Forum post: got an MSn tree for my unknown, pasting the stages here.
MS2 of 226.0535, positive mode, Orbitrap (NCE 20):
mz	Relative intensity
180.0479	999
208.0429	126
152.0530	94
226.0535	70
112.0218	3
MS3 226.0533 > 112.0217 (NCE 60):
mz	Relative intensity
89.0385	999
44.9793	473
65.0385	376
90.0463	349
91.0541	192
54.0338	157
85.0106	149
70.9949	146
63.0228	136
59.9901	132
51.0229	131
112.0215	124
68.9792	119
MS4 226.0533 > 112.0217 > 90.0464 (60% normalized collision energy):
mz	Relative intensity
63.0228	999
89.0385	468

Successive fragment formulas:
C10H12NO3S+ -(C5H6O3)-> C5H6NS+
PRECURSOR_TYPE:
[M+H]+
Determine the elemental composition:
C10H11NO3S
Any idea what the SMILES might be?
O=C(O)CN1C(=O)CCCc2sccc21
